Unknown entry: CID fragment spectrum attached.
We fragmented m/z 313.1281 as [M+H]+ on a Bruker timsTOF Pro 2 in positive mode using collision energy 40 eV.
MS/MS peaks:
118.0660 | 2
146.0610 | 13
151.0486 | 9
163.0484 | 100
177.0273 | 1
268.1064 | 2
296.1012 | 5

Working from [M+H]+: M = 313.1281 - 1.0073 = 312.1208 Da.
10 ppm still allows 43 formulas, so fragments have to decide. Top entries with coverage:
C9H13FN10O2 +0.4 ppm, 100%
C10H17N8O2P -1.2 ppm, 100%
C14H15F3N4O +3.3 ppm, 100%
C12H12N10O +4.1 ppm, 100%
C11H16N6O5 +8.3 ppm, 99%
Although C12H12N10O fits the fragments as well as C14H15F3N4O does, the formula is C14H15F3N4O (+3.3 ppm, RDBE 8).
With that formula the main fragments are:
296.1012 C14H13F3N3O+, loss of ammonia (H3N)
163.0484 C6H6F3N2+, loss of C8H10N2O
151.0486 C5H6F3N2+, loss of C9H10N2O
146.0610 C9H8NO+, loss of C5H8F3N3
Substructure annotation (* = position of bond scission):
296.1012 *C(=O)c1cccc(C)c1NCc1nccn1CC(F)(F)F
163.0484 *Cc1nccn1CC(F)(F)F
151.0486 *c1nccn1CC(F)(F)F
146.0610 *CNc1c(C)cccc1C(*)=O
The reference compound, Cc1cccc(C(N)=O)c1NCc1nccn1CC(F)(F)F, has the formula C14H15F3N4O.
